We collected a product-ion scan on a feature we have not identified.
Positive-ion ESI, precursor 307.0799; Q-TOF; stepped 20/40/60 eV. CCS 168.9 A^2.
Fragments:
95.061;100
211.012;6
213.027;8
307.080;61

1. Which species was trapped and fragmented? [M+H]+
2. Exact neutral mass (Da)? 306.0721
3. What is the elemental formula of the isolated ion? C12H15N6S2+
4. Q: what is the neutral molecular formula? C12H14N6S2
5. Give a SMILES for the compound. c1nc(N(C)Cc2cnn(C)c2)c2sc(SC)nc2n1
